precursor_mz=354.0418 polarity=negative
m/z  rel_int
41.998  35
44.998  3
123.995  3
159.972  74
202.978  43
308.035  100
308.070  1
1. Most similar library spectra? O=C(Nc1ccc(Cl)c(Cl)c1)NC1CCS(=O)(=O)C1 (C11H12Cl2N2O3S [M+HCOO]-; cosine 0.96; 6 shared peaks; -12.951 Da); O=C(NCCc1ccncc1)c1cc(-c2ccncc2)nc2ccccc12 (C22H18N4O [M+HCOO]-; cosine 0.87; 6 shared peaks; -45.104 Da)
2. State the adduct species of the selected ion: [M+HCOO]-
3. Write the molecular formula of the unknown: C14H13Cl2N3O
4. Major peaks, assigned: 308.035 C14H12Cl2N3O-, 202.978 C7H5Cl2N2O-, 159.972 C6H4Cl2N-, 41.998 CNO-
5. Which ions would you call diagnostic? 41.998 = cyanate
6. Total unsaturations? 9
7. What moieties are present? urea, benzene ring, pyridine, aryl chloride
8. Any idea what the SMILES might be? c1(CCNC(=O)Nc2ccc(Cl)c(Cl)c2)ccncc1
9. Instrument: Orbitrap ID-X
10. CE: merged NCE 15/20/60
